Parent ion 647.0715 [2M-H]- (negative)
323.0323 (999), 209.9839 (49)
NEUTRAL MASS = 324.0392
FORMULA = C11H11F3N2O4S
INSTRUMENT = Bruker timsTOF Pro 2
COLLISION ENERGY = 20 eV
CCS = 224.7
